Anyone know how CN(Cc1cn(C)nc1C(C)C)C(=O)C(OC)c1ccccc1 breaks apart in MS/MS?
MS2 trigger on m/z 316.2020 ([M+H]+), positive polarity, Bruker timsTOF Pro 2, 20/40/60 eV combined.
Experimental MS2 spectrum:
77.039 (7%) [C6H5+]
91.055 (11%) [C7H7+]
95.061 (15%) [C5H7N2+]
97.077 (15%) [C5H9N2+]
109.077 (16%) [C6H9N2+]
110.084 (12%) [C6H10N2+]
121.066 (47%) [C8H9O+]
122.073 (7%) [C6H8N3+]
123.093 (10%) [C7H11N2+]
137.108 (95%) [C8H13N2+]
213.139 (14%)
316.202 (100%) [C18H26N3O2+]
